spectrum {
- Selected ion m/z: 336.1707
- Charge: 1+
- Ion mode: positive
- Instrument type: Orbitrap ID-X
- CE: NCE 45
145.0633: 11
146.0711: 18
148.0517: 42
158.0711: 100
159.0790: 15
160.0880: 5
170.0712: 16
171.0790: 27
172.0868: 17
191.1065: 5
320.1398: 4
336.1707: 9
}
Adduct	[M+H]+
Formula	C20H21N3O2
Smiles	COc1cccc(C2CCN(c3ncnc4ccccc34)C2)c1OC
